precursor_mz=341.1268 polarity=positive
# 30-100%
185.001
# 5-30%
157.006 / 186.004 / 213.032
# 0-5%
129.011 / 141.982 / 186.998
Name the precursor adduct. [M+H]+. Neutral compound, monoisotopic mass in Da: 340.1190. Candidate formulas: C9H21ClN8O2S (-0.4 ppm), C16H21ClN2O4 (+1.6 ppm), C14H26ClO5P (-3.3 ppm), C15H24ClF2O2P (+7.3 ppm); 70 CHNOPSFCl formulas within 10 ppm. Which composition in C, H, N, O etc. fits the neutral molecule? C16H21ClN2O4. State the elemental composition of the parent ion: C16H22ClN2O4+. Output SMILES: CCOc1c(Cl)cc(C(=O)N2CC(C)C(C(N)=O)C2)cc1OC. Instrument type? Bruker timsTOF Pro 2. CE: 40 eV. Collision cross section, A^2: 181.7.
